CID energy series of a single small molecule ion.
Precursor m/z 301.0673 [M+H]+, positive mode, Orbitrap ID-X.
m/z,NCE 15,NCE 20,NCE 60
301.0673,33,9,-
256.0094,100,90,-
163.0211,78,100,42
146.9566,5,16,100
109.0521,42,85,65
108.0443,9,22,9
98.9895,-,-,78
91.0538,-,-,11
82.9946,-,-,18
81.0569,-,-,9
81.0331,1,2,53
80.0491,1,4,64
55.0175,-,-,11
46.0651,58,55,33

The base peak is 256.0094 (C10H10NO3S2+) when the collision energy is low and 146.9566 (C4H3O2S2+) when it is high.
{"fragments": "256.0094 C10H10NO3S2+; 146.9566 C4H3O2S2+; 109.0521 C6H7NO+; 108.0443 C6H6NO+; 82.9946 C4H3S+; 81.0331 C5H5O+; 80.0491 C5H6N+; 46.0651 C2H8N+", "formula": "C12H16N2O3S2", "smiles": "CN(C)C(CNS(=O)(=O)c1cccs1)c1ccco1"}
